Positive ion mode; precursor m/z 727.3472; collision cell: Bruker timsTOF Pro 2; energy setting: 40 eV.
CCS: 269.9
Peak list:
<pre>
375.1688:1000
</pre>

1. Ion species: [2M+Na]+
2. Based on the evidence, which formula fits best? C21H24N2O3
